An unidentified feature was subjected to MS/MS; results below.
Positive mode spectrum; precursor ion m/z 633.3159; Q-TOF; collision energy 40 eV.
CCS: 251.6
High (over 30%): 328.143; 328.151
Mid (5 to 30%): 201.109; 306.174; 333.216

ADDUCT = [2M+Na]+
NEUTRAL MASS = 305.1627
PRECURSOR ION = C34H46N2NaO8+
FRAGMENTS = 328.151 C17H23NNaO4+
FORMULA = C17H23NO4
RDBE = 7
GROUPS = carboxylic acid, amide, methoxy, benzene ring, pyrrolidine
SMILES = COc1ccc(C2CCN(C(=O)CC(C)(C)C(=O)O)C2)cc1
NAME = 4-[3-(4-methoxyphenyl)pyrrolidin-1-yl]-2,2-dimethyl-4-oxobutanoic acid
